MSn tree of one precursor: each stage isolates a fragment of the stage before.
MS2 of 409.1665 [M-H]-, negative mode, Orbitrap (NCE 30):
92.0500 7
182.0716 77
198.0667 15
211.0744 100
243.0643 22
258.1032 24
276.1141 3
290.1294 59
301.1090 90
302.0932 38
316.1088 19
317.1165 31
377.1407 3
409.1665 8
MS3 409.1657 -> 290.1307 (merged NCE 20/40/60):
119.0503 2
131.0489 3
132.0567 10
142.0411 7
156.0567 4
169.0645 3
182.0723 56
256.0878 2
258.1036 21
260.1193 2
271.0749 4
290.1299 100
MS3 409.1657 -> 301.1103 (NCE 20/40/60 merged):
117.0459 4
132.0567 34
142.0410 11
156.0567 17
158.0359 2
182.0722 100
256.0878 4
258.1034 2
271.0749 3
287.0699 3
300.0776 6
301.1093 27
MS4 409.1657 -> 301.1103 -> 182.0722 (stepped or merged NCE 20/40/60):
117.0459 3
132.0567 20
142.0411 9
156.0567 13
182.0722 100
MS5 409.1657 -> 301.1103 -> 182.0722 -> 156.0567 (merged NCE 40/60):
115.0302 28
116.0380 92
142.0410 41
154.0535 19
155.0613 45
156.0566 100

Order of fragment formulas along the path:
C25H21N4O2- -(C7H5NO)-> C18H16N3O-
C25H21N4O2- -(C7H8O)-> C18H13N4O- -(C7H5NO)-> C11H8N3- -(C2H2)-> C9H6N3-
- Which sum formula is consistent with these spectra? C25H22N4O2
- Annotated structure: COc1ccccc1C1C(C(=O)Nc2ccccc2)=C(C)Nc2nc3ccccc3n21
- Exam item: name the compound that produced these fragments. 4-(2-methoxyphenyl)-2-methyl-N-phenyl-1,4-dihydropyrimido[1,2-a]benzimidazole-3-carboxamide
